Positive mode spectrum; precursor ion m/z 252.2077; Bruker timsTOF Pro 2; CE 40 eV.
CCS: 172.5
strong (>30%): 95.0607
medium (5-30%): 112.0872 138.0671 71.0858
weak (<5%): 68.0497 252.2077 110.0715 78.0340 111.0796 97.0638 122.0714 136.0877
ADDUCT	[M+H]+
FORMULA	C14H25N3O
SMILES	C(C(=O)Nc1c(C)n[nH]c1C)C(CC)CCCC
